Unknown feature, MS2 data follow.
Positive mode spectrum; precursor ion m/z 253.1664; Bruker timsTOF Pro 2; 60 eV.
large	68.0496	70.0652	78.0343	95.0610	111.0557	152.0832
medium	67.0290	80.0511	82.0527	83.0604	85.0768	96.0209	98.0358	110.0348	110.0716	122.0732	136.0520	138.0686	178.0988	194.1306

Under [M+H]+, neutral M equals 253.1664 - 1.0073 = 252.1591 Da.
6 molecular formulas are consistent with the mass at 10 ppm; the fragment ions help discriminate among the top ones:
C12H20N4O2 +2.0 ppm, 85%
C9H21FN4O3 -2.6 ppm, 9%
C10H25N2O3P -4.6 ppm, 9%
C7H21ClN8 +5.4 ppm, 12%
C11H24O6 +7.3 ppm, 0%
A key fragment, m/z 98.0358, matches C3H4N3O+ derived from C12H20N4O2 and has no counterpart in C7H21ClN8.
Of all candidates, C12H20N4O2 explains the product ions best (+2.0 ppm, RDBE 5).
Main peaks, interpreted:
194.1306 C10H16N3O+, loss of C2H5NO
152.0832 C7H10N3O+, loss of C5H11NO
122.0732 C6H8N3+, loss of C6H13NO2
111.0557 C5H7N2O+, loss of C7H14N2O
95.0610 C5H7N2+, loss of C7H14N2O2
82.0527 C4H6N2+, loss of C8H15N2O2
78.0343 C5H4N+, loss of C7H17N3O2
70.0652 C4H8N+, loss of C8H13N3O2; pyrrolinium (proline/pyrrolidine immonium)
68.0496 C4H6N+, loss of C8H15N3O2
Suggested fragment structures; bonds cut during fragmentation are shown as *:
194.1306 *C1CCN(c2noc(C(C)(C)C)n2)C1
82.0527 *NC1CCN(*)C1
70.0652 *C1CCN(*)C1
68.0496 *C1CCN(*)C1
Top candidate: N-[1-(5-tert-butyl-1,2,4-oxadiazol-3-yl)pyrrolidin-3-yl]acetamide, C12H20N4O2, SMILES CC(=O)NC1CCN(c2noc(C(C)(C)C)n2)C1
